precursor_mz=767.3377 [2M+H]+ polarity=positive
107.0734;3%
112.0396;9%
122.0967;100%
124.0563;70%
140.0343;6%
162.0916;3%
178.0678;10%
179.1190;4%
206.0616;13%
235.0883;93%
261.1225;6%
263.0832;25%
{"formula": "C21H22FN3O3", "fragments": "261.1225 C14H17N2O3+; 206.0616 C11H9FNO2+; 140.0343 C6H6NO3+; 122.0967 C8H12N+; 112.0396 C5H6NO2+", "smiles": "Cc1cccc(NC(=O)CNC(=O)C2CC(=O)N(c3ccccc3F)C2)c1C", "instrument": "Bruker timsTOF Pro 2", "collision_energy": "60 eV", "ccs": "259.3"}
